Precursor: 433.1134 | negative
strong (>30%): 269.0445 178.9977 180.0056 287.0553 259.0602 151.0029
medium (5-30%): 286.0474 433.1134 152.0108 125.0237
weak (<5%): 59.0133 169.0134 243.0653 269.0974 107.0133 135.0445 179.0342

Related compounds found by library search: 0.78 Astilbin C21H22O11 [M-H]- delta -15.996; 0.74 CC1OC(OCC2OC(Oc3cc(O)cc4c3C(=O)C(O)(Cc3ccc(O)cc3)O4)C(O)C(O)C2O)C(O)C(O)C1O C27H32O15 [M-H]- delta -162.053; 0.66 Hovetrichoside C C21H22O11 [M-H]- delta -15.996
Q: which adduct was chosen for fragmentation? [M-H]-
Provide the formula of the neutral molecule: C21H22O10
What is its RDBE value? 11
Biosynthetic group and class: Shikimates and Phenylpropanoids / Flavonoids / Dihydroflavonols
Name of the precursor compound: Isoengeletin
Putative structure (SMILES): CC1OC(OC2C(=O)c3c(O)cc(O)cc3OC2c2ccc(O)cc2)C(O)C(O)C1O
Known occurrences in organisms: Vitis vinifera, Smilax glabra, Smilax china, Engelhardia roxburghiana, among others
Instrument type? Orbitrap ID-X
Collision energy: NCE 30
